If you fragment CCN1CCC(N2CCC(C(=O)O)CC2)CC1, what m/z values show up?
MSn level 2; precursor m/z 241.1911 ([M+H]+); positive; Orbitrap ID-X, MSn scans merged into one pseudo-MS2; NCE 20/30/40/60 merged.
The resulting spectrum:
Dominant [30-100%] | 112.112 [C7H14N+]
Intermediate [5-30%] | 241.191 [C13H25N2O2+] 55.054 [C4H7+] 56.049 [C3H6N+] 84.081 [C5H10N+] 41.039 [C3H5+] 69.070 [C5H9+] 58.065 [C3H8N+]
Minor [0-5%] | 156.102 [C8H14NO2+] 44.049 [C2H6N+]
